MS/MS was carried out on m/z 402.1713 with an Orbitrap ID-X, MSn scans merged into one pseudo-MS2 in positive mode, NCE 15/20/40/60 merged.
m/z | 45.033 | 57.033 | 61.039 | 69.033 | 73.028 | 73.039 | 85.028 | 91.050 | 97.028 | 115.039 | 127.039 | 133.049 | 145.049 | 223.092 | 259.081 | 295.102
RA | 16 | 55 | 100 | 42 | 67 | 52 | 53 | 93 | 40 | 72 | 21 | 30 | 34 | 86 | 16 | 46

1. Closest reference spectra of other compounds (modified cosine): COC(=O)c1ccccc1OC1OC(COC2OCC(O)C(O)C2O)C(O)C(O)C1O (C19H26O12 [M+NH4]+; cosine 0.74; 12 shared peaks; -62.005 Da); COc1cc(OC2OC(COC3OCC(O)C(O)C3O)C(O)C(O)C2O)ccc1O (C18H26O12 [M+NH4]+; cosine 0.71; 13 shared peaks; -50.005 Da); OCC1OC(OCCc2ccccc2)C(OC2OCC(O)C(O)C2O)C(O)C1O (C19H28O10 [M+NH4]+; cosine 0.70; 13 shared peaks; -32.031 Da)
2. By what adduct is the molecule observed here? [M+NH4]+
3. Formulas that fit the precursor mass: C11H25F4N4O2PS (+0.7 ppm), C15H29O7PS (+0.8 ppm), C13H24N2O11 (-1.4 ppm), C23H25FS2 (-1.8 ppm), C10H16F4N10O2 (-5.0 ppm); 65 CHNOPSFCl formulas within 5 ppm
4. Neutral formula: C13H24N2O11
5. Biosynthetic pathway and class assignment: Alkaloids > Pseudoalkaloids
6. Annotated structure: C[N+]([O-])=NCOC1OC(COC2OCC(O)C(O)C2O)C(O)C(O)C1O
7. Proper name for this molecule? Macrozamin
8. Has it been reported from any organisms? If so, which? Cycas revoluta, Cycas media
